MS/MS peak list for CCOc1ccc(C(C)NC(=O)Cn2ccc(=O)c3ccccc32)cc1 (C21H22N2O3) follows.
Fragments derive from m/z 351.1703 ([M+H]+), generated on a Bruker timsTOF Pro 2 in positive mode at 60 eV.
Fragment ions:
146.0609 100
159.0683 28
121.0654 27
130.0657 17
103.0545 12
158.0603 11
77.0387 10
91.0550 9
93.0705 8
203.0814 6
186.0555 3
104.0505 2
Ion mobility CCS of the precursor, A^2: 188.9
